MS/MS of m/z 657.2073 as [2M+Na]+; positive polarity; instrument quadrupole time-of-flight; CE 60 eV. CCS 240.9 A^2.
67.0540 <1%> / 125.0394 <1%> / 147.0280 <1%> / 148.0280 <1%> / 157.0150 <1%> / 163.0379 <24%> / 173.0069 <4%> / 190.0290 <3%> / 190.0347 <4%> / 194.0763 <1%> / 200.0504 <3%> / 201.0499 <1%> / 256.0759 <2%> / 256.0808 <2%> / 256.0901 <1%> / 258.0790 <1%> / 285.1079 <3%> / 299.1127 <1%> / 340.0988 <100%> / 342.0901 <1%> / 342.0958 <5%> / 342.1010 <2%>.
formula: C17H19NO3S
fragments: 340.0988 C17H19NNaO3S+
groups: carboxylic acid, amide, benzene ring, thiophene
smiles: CN(Cc1csc2ccccc12)C(=O)C1CCC(C(=O)O)C1
name: rac-(1R,3S)-3-{[(1-benzothiophen-3-yl)methyl](methyl)carbamoyl}cyclopentane-1-carboxylic acid
